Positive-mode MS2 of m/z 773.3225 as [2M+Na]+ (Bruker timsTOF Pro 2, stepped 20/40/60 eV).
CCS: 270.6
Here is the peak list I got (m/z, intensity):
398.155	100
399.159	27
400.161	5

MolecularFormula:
C18H24F3NO4
